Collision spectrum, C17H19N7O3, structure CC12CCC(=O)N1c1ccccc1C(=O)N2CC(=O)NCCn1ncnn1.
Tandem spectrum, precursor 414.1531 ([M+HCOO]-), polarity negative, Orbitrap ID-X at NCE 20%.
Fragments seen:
tall: 69.020 [CHN4-] | medium: 44.998 368.148 [C17H18N7O3-]
